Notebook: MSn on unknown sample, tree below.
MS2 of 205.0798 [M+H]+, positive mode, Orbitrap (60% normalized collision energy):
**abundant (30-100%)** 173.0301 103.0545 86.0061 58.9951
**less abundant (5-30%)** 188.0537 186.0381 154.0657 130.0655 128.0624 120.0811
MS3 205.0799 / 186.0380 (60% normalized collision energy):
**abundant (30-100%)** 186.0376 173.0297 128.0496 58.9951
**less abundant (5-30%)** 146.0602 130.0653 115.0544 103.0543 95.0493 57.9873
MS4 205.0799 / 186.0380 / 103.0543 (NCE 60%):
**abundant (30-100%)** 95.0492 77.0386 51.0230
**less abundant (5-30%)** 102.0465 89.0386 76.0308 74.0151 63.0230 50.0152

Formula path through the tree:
C11H13N2S+, minus H5N gives C11H8NS+, minus C3HNS gives C8H7+
1. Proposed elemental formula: C11H12N2S
2. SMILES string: NC(Cc1ccccc1)c1nccs1
3. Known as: (S)-2-phenyl-1-(thiazol-2-yl)ethanamine
